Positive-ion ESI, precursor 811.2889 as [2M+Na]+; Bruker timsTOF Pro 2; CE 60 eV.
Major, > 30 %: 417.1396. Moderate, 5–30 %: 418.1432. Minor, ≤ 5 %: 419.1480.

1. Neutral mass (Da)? 394.1504
2. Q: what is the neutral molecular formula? C20H21F3N2O3
